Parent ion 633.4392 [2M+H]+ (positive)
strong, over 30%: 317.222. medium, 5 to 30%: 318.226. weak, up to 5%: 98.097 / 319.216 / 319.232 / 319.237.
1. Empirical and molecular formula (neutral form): C19H28N2O2
2. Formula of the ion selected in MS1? C38H57N4O4+
3. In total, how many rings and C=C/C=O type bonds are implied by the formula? 7
4. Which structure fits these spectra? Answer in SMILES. Cc1ccccc1CC(=O)N1CCC(CN2CCOCC2)CC1
5. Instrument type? Bruker timsTOF Pro 2
6. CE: 20 eV
7. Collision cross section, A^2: 253.6
